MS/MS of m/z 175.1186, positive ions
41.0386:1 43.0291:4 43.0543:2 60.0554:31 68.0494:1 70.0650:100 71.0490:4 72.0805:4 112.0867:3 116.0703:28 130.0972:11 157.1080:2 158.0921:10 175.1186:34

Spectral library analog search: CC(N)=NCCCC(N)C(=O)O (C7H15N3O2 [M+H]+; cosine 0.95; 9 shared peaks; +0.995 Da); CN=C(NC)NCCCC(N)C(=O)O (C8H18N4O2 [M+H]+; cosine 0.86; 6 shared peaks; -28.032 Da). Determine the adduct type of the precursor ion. [M+H]+. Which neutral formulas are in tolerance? C6H14N4O2 (-2.0 ppm). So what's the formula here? C6H14N4O2. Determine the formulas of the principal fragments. 116.0703 C5H10NO2+; 70.0650 C4H8N+; 60.0554 CH6N3+. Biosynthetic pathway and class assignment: Amino acids and Peptides / Small peptides. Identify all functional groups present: carboxylic acid, primary amine, guanidine. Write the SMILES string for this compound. NC(N)=NCCCC(N)C(=O)O. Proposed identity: Arginine. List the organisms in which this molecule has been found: Caenorhabditis elegans, Streptomyces clavuligerus and others. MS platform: Orbitrap ID-X, MSn scans merged into one pseudo-MS2. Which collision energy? merged NCE 20/30/40/60.
